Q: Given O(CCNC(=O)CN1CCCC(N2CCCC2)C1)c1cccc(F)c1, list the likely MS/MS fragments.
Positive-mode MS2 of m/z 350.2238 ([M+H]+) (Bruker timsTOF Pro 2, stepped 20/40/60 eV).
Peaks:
96.0814: 100 = C6H10N+, 350.2247: 86 = C19H29FN3O2+, 279.1508: 79 = C15H20FN2O2+, 112.0765: 9 = C6H10NO+, 168.0824: 9 = C9H11FNO+, 84.0811: 7 = C5H10N+, 113.0715: 5 = C5H9N2O+, 124.0764: 4, 68.0496: 3 = C4H6N+, 137.1080: 3, 98.0966: 3 = C6H12N+, 249.1402: 3 = C14H18FN2O+, 138.1154: 2 = C8H14N2+, 225.1037: 2 = C11H14FN2O2+, 81.0575: 2 = C5H7N+
CCS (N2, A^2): 180.7
